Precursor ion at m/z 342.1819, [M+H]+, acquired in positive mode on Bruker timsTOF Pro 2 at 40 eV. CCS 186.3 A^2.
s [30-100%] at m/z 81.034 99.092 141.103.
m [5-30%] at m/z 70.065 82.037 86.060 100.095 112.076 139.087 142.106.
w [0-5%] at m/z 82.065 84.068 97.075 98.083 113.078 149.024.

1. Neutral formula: C19H23N3O3
2. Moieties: amide, tertiary amine, benzene ring, piperazine, furan
3. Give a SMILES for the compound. CC(=O)N1CCN(CC(=O)N(Cc2ccco2)c2ccccc2)CC1
